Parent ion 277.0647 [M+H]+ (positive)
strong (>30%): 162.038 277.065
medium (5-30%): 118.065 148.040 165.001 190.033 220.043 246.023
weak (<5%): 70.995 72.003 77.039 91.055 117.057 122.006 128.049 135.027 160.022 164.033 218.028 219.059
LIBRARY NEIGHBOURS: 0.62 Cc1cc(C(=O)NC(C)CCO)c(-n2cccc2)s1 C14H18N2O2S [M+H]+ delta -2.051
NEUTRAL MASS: 276.0569
CANDIDATE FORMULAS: C8H15F2O6P (0.0 ppm), C9H15ClF2O5 (-0.7 ppm), C7H11F3N2O6 (+1.8 ppm), C13H12N2O3S (+2.0 ppm), C11H9FN6S (-7.0 ppm); 48 CHNOPSFCl formulas within 10 ppm
FORMULA: C13H12N2O3S
NEUTRAL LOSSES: CH5N (methylamine) to 246.023
SMILES: CNC(=O)c1sc(-c2ccc3c(c2)OCO3)nc1C
INSTRUMENT: Bruker timsTOF Pro 2
COLLISION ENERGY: 20/40/60 eV combined
CCS: 161.1
